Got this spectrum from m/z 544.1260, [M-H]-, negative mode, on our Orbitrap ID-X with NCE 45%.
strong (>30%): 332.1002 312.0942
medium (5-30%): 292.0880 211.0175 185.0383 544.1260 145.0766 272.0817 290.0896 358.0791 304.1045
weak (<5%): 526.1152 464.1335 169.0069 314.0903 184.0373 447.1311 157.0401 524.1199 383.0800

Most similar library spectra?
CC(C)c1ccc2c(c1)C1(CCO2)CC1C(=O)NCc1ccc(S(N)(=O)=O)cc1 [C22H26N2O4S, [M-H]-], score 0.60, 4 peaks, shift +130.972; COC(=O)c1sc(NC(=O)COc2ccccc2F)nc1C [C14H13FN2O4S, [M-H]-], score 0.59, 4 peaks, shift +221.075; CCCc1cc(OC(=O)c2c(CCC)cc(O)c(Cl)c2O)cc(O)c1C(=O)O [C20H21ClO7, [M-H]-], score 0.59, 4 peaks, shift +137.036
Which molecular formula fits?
C25H22F3N5O4S
Rings/DBs:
16
What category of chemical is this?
Organoheterocyclic compounds > Pyridines and derivatives > Pyrazolylpyridines
Groups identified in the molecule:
amide, sulfone, benzene ring, pyridine, pyrazole, trifluoromethyl
Identify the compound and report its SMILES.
Cc1c(-c2ccnn2C)cc(C(=O)NCc2ccc(S(C)(=O)=O)cn2)c(=O)n1-c1cccc(C(F)(F)F)c1
